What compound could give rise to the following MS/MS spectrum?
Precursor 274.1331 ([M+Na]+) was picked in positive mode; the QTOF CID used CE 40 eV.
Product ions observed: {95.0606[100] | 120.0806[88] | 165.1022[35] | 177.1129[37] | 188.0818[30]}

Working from [M+Na]+: M = 274.1331 - 22.9892 = 251.1439 Da.
Accurate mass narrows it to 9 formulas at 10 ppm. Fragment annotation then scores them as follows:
C13H18FN3O +1.9 ppm, 90%
C11H23FNO2P -4.6 ppm, 70%
C16H17N3 +6.5 ppm, 65%
C6H15F2N9 +8.1 ppm, 90%
Fragment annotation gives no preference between C13H18FN3O and C6H15F2N9; C13H18FN3O is the formula (+1.9 ppm, RDBE 6).
Fragment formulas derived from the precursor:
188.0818 C10H10N3O+, loss of C3H8FNa
120.0806 C8H10N+, loss of C5H8FN2NaO
95.0606 C5H7N2+, loss of C8H11FNNaO
Pieces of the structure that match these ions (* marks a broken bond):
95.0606 *Nc1ccc(*)nc1
Conclusion: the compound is CC1CCCCN(C(=O)Nc2ccc(F)nc2)C1, formula C13H18FN3O.
